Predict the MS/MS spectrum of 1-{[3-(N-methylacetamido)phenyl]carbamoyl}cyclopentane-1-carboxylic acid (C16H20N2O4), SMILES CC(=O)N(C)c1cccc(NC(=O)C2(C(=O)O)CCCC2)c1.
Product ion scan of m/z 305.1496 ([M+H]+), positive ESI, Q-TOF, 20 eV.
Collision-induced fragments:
data <- data.frame(x = c(165.102, 243.150, 245.130, 261.161, 305.150),
  relInt = c(78, 34, 53, 100, 71),
  label = c("C9H13N2O+", "C15H19N2O+", "C14H17N2O2+", "C15H21N2O2+", "C16H21N2O4+"))
CCS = 180.3
